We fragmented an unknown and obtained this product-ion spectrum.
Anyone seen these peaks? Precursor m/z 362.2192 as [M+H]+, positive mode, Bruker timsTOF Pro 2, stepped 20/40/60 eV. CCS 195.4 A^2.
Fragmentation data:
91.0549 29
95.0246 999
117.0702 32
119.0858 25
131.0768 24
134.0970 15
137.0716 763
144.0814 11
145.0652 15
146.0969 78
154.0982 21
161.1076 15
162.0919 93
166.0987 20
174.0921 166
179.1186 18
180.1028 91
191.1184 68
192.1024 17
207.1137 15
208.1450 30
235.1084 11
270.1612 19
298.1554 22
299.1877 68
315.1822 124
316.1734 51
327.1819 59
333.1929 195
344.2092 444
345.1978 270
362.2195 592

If [M+H]+ is correct, the neutral compound is 362.2192 - 1.0073 = 361.2119 Da.
Q: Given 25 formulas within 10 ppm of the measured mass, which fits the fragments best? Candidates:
C18H27N5O3 +1.5 ppm, 88%
C15H28FN5O4 -1.7 ppm, 66%
C13H28ClN9O +3.8 ppm, 73%
C12H28N9O2P +4.3 ppm, 72%
C23H27N3O -9.7 ppm, 69%
Anyone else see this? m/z 299.1877 fits C17H23N4O+ from C18H27N5O3 but nothing from C13H28ClN9O.
Fragment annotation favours C18H27N5O3, with a +1.5 ppm error and RDBE of 8.
Subformula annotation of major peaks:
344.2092 C18H26N5O2+, loss of water (H2O)
333.1929 C17H25N4O3+, loss of CH3N
315.1822 C17H23N4O2+, loss of CH5NO
180.1028 C10H14NO2+, loss of C8H14N4O
174.0921 C11H12NO+, loss of C7H16N4O2
162.0919 C10H12NO+, loss of C8H16N4O2
146.0969 C10H12N+, loss of C8H16N4O3
137.0716 C7H9N2O+, loss of C11H19N3O2
95.0246 C4H3N2O+, loss of C14H25N3O2
Confirmed: CC(C)n1cc(C(=O)NCC23CC(C(N)=O)(C2)C2(CCNCC2)O3)cn1 (C18H27N5O3).
